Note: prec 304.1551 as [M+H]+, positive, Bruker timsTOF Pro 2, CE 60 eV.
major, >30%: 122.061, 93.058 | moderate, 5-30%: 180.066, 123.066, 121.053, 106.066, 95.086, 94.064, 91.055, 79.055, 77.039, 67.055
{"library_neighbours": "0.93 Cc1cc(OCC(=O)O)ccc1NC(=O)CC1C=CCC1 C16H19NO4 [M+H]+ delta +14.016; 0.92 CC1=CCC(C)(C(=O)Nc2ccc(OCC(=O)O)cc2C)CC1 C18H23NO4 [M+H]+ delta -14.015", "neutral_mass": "303.1471", "formula": "C17H21NO4", "diagnostic_ions": "77.039 = phenyl", "groups": "carboxylic acid, amide, benzene ring", "smiles": "Cc1cc(OCC(=O)O)ccc1NC(=O)C1CCC=CCC1"}
